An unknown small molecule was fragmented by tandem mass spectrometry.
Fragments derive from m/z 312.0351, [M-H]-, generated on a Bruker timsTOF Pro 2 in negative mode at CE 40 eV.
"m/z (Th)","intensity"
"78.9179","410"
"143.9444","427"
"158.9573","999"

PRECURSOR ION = C12H15BrN3O2-
FRAGMENTS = 158.9573 C4H4BrN2-; 143.9444 C4H3BrN-; 78.9179 Br-
FORMULA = C12H16BrN3O2
RDBE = 6
GROUPS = amide; morpholine; pyrazole; aryl bromide
SMILES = Cc1n[nH]c(C(=O)N2CCOC3CCCC32)c1Br
NAME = 4-bromo-3-methyl-5-{octahydrocyclopenta[b][1,4]oxazine-4-carbonyl}-1H-pyrazole
